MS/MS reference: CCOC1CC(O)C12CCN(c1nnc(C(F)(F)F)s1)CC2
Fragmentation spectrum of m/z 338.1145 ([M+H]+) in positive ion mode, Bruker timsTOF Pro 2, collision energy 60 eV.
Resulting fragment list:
Abundant (over 30%): [182.000 [C4H3F3N3S+] 152.973 [C3F3N2S+]]
Less abundant (5 to 30%): [77.038 [C6H5+] 123.017 79.054 [C6H7+] 91.054 [C7H7+] 107.972]
